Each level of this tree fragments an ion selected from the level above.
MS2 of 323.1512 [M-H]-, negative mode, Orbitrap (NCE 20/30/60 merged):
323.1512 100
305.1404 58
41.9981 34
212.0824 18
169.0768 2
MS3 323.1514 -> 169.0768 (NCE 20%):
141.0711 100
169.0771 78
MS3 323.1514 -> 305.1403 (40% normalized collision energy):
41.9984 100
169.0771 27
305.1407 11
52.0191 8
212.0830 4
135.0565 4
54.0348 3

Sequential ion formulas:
C18H19N4O2- -(C7H10N2O2)-> C11H9N2-
C18H19N4O2- -(H2O)-> C18H17N4O-
1. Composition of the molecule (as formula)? C18H20N4O2
2. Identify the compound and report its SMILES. Cc1ccc(-c2ccc(C(=O)NC3CCC(C(N)=O)C3)cc2)nn1
3. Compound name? rac-N-[(1R,3S)-3-carbamoylcyclopentyl]-4-(6-methylpyridazin-3-yl)benzamide
